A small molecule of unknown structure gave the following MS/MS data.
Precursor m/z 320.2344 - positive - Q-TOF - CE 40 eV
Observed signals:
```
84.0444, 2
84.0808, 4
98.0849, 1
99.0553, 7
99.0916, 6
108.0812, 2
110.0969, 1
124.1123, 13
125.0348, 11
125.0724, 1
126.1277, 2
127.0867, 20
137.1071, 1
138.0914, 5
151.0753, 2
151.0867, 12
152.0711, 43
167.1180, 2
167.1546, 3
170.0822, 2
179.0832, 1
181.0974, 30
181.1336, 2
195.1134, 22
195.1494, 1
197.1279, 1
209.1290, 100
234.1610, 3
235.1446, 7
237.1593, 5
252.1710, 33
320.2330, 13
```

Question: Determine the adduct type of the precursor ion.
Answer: [M+H]+
Question: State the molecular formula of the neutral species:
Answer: C18H29N3O2
Question: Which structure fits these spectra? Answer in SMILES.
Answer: CC(C)(C)c1cc(C(=O)N2CCCN(C3CCCC3)CC2)no1
